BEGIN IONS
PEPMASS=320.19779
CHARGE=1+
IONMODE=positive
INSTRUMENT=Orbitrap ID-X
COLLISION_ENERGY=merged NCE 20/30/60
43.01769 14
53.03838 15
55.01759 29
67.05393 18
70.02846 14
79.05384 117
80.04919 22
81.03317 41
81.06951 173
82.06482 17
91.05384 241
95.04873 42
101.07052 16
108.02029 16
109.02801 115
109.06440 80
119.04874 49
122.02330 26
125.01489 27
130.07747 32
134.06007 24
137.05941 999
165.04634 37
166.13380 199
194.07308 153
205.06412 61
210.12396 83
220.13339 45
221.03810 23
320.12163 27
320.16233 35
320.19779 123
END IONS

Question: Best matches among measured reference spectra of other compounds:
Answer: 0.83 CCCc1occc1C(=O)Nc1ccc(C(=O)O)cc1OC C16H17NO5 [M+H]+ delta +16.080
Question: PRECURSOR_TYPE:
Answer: [M+H]+
Question: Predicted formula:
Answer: C17H25N3O3
Question: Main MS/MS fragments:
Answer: 166.13380 C9H16N3+, 137.05941 C8H9O2+, 91.05384 C7H7+, 81.06951 C6H9+, 79.05384 C6H7+
Question: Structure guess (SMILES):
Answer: CCCc1occc1C(=O)N1CCC(N2CCCNC2=O)CC1
